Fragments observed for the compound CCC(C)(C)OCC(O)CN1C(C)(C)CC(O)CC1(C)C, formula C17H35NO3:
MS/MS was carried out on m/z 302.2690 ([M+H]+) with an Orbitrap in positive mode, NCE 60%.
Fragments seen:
abundant [above 30% of base peak]	74.0596 [C3H8NO+] / 85.0643 [C5H9O+] / 92.0701 / 132.1014 [C6H14NO2+]
less abundant [5-30%]	41.0384 [C3H5+] / 43.0540 [C3H7+] / 56.0492 [C3H6N+] / 57.0695 [C4H9+] / 69.0694 [C5H9+] / 70.0647 [C4H8N+] / 71.0851 [C5H11+] / 81.0694 [C6H9+] / 84.0803 [C5H10N+] / 114.0909 [C6H12NO+] / 140.1065 [C8H14NO+]
